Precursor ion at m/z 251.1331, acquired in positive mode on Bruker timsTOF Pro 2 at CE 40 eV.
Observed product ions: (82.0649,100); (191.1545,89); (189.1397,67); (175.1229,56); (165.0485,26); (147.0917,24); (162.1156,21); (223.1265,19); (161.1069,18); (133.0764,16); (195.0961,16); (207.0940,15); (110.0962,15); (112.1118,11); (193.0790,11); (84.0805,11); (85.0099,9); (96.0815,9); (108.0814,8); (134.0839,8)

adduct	[M+H-H2O]+
formula	C12H20N4OS
smiles	CCc1nnsc1C(=O)N1CCCCC1C(C)N
